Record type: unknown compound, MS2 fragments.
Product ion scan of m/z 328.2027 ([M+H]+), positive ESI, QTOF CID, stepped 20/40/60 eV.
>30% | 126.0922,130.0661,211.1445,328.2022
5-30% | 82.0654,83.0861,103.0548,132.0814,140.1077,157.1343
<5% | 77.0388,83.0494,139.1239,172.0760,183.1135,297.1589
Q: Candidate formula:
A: C19H25N3O2
Q: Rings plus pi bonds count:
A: 9
Q: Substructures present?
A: amide; benzene ring; indole; piperidine
Q: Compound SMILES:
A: CNC(=O)CC1CCN(C(=O)CCn2ccc3ccccc32)CC1
